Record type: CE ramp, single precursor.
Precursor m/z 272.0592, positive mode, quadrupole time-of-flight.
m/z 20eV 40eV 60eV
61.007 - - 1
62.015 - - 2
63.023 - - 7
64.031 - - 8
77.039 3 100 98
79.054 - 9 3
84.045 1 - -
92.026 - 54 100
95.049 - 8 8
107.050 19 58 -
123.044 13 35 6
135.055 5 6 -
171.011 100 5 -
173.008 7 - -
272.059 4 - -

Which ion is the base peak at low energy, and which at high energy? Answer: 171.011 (C7H7O3S+) and 92.026 (C6H4O+), respectively.
Question: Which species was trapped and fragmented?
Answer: [M+H]+
Question: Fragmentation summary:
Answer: 171.011 C7H7O3S+, 107.050 C7H7O+, 92.026 C6H4O+, 77.039 C6H5+
Question: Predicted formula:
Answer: C11H13NO5S
Question: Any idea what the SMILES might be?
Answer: c1cc(OC)ccc1S(=O)(=O)N1CC(C(=O)O)C1
